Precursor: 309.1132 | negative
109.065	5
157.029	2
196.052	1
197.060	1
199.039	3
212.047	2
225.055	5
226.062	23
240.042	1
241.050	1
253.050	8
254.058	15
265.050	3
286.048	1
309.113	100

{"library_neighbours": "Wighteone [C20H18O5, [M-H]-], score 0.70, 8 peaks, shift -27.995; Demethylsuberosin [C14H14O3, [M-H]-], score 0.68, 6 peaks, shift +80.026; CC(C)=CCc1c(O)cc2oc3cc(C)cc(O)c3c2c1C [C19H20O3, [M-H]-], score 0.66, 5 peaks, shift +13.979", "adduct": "[M-H]-", "candidate_formulas": "C19H18O4 (-0.1 ppm), C11H20ClFN4O3 (-1.0 ppm), C12H20F6S (+4.8 ppm); 24 CHNOPSFCl formulas within 5 ppm", "formula": "C19H18O4", "neutral_losses": "C4H8 (butene) to 253.050", "class": "Phenylpropanoids and polyketides > 2-arylbenzofuran flavonoids", "np_class": "Shikimates and Phenylpropanoids / Isoflavonoids / 2-arylbenzofurans", "smiles": "c1(-c2cc(O)c(CC=C(C)C)c(O)c2)cc2ccc(O)cc2o1", "name": "Moracin C", "main_genus": "Morus", "instrument": "Orbitrap ID-X", "collision_energy": "NCE 20/45/60 merged"}
